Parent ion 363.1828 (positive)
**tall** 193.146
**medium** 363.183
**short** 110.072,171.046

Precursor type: [M+H]+
Possible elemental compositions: C15H28Cl2N6 (+0.8 ppm), C13H26F4N4OS (-2.3 ppm), C21H22N4O2 (+3.4 ppm), C16H30F4S2 (+8.3 ppm); 62 CHNOPSFCl formulas within 10 ppm
Assigned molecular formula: C21H22N4O2
Identify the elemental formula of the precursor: C21H23N4O2+
What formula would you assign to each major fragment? 193.146 C10H17N4+
Identify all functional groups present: amide; phenol; benzene ring; piperidine
Any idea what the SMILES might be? CN(c1cccnn1)C1CCN(C(=O)c2ccc3ccccc3c2O)CC1
MS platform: Bruker timsTOF Pro 2
Which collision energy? 20 eV
CCS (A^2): 182.7
